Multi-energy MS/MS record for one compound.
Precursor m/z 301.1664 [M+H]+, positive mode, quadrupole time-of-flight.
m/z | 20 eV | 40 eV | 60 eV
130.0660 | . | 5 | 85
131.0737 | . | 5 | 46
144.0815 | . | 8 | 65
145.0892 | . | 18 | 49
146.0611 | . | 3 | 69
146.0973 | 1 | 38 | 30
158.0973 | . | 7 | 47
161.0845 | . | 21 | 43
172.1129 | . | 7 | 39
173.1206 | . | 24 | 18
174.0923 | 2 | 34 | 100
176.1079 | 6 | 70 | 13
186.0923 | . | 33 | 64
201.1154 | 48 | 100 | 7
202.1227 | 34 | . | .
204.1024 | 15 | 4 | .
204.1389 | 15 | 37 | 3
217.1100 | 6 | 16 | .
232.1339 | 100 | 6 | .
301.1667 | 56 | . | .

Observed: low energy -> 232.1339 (C14H18NO2+) base peak; high energy -> 174.0923 (C11H12NO+) base peak.
formula	C16H20N4O2
smiles	COc1ccc(C)c2c1N(C(=O)C(C)n1cncn1)CCC2
